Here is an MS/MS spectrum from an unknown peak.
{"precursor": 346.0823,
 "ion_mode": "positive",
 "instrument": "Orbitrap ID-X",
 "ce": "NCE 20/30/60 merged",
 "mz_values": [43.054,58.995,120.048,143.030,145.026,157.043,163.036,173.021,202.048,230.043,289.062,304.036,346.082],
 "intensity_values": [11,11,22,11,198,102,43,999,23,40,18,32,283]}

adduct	[M+H]+
formula	C14H14F3N3O2S
smiles	CCCSc1nnc(CNC(=O)c2cccc(C(F)(F)F)c2)o1
